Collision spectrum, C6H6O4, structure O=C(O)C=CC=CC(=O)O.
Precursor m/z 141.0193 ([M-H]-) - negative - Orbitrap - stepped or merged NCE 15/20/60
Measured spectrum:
s (>30%) | 97.0290
m (5-30%) | 85.0290	141.0188
w (<5%) | 44.9977	69.0341
